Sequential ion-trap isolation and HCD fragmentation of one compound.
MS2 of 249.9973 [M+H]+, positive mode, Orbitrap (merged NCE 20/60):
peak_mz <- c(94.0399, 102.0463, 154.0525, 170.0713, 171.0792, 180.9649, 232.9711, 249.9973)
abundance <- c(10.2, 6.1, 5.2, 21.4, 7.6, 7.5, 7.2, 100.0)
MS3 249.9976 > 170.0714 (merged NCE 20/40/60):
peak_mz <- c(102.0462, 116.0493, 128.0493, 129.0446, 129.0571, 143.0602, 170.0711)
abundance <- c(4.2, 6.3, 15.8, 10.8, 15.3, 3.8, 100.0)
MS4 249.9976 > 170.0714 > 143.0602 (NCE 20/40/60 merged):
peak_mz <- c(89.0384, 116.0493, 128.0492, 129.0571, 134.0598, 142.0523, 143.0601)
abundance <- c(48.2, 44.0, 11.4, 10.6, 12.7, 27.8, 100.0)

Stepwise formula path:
C10H9BrN3+ -(BrH)-> C10H8N3+ -(CHN)-> C9H7N2+
Elemental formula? C10H8BrN3
Proposed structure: Nc1nccc(-c2ccc(Br)cc2)n1
